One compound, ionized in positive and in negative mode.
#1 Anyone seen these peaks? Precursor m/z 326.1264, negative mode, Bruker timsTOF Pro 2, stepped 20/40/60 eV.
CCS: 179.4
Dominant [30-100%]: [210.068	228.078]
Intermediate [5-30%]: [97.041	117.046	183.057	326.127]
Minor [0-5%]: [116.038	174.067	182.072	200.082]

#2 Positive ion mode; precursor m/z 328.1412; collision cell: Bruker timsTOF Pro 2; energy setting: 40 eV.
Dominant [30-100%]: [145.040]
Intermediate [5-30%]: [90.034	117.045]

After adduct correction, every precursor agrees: 327.1337 from 326.1264 as [M-H]-; 327.1339 from 328.1412 as [M+H]+.
1. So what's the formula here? C16H17N5O3
2. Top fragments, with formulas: from the [M+H]+ precursor, 145.040 C8H5N2O+; 117.045 C7H5N2+
3. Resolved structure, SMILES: c1ccc2cn[nH]c2c1C(=O)N1CC(O)C(Oc2cnn(C)c2)C1
